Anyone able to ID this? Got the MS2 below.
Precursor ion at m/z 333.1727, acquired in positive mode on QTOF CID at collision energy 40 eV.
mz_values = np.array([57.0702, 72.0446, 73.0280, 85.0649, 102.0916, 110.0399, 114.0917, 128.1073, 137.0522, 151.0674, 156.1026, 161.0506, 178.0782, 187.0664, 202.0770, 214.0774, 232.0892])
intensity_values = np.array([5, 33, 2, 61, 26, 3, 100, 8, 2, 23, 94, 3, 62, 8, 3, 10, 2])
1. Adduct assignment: [M+H]+
2. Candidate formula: C17H21FN4O2
3. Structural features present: amide, benzene ring, pyrazole, aryl fluoride
4. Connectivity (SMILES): c1cnn(-c2ccc(F)cc2NC(=O)CCNC(=O)C(C)(C)C)c1
